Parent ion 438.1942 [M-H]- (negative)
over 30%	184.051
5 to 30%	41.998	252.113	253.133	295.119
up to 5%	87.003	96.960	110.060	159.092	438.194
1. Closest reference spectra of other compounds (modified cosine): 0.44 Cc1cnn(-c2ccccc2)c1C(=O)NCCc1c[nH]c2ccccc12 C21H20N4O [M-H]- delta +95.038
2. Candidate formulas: C13H32F3N7O2S2 (+0.9 ppm), C26H25N5O2 (+1.5 ppm), C18H26F5N5O2 (+1.8 ppm), C17H30F5NO6 (+4.9 ppm); 63 CHNOPSFCl formulas within 5 ppm
3. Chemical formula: C26H25N5O2
4. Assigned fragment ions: 295.119 C16H15N4O2-; 253.133 C16H17N2O-; 252.113 C15H14N3O-; 184.051 C10H6N3O-; 159.092 C10H11N2-; 41.998 CNO-
5. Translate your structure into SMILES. O=C(NCCc1c[nH]c2ccccc12)C1CCN(c2ncnc3c2oc2ccccc23)CC1
6. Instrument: Orbitrap ID-X
7. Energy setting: NCE 45%
